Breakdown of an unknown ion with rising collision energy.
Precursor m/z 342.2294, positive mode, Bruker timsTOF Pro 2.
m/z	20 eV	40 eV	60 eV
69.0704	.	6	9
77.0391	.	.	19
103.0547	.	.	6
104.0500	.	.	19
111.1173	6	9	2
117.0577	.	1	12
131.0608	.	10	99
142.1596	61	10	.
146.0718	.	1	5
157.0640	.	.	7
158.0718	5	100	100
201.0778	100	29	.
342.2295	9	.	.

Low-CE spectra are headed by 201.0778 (C10H9N4O+); high-CE spectra are headed by 158.0718 (C9H8N3+).
- Identify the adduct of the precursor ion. [M+H]+
- Annotate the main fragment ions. 201.0778 C10H9N4O+, 158.0718 C9H8N3+, 142.1596 C9H20N+, 77.0391 C6H5+
- Which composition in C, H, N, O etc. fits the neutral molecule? C19H27N5O
- Predicted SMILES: CN(C(=O)NCc1ncnn1-c1ccccc1)C1CCC(C)(C)CC1
